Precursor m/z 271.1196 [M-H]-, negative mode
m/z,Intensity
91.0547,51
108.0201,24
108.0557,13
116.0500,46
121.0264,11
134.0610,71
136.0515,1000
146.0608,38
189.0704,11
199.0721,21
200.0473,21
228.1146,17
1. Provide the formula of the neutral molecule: C14H16N4O2
2. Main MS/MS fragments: 146.0608 C9H8NO-; 136.0515 C6H6N3O-; 134.0610 C8H8NO-; 116.0500 C8H6N-; 91.0547 C7H7-
3. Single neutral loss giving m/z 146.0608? C5H7N3O
4. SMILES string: CCc1[nH]ncc1NC(=O)c1cccc(C(N)=O)c1C
5. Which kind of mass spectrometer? Bruker timsTOF Pro 2
6. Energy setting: 40 eV
7. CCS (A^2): 168.8
